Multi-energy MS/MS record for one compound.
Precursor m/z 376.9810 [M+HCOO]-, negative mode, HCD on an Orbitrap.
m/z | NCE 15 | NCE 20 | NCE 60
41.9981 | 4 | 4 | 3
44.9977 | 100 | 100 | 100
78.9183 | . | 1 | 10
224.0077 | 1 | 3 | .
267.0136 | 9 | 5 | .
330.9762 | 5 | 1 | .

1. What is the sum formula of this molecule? C11H13BrN2O3S
2. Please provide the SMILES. NC(=O)CN1C(c2ccc(Br)cc2)CCS1(=O)=O
